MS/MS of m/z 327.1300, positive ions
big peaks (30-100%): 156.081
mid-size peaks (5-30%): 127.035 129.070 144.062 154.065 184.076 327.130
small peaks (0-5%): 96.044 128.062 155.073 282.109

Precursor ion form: [M+H]+
Formula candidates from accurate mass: C19H16F2N2O (-1.1 ppm), C13H21ClF6 (-2.7 ppm), C21H20ClF (-3.2 ppm), C12H13F3N8 (+3.7 ppm); 28 CHNOPSFCl formulas within 5 ppm
Molecular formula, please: C19H16F2N2O
Key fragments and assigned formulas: 184.076 C12H10NO+; 156.081 C11H10N+; 155.073 C11H9N+; 154.065 C11H8N+; 144.062 C7H8F2N+; 127.035 C7H5F2+
The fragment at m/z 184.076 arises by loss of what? C7H7F2N
Substructure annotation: amide, benzene ring, aryl fluoride
Candidate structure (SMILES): Fc1ccc(F)cc1CNC(=O)Cc1cccn1-c1ccccc1
Q: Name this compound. N-[(2,5-DIFLUOROPHENYL)METHYL]-2-(1-PHENYL-1H-PYRROL-2-YL)ACETAMIDE
Instrument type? Orbitrap ID-X
Which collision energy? stepped or merged NCE 20/30/60
